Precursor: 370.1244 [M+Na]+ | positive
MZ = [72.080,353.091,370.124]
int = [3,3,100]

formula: C19H22FNO2S
smiles: COC(CNC(=O)C1(c2cccs2)CCCC1)c1cccc(F)c1
instrument: Orbitrap ID-X
collision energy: NCE 20%
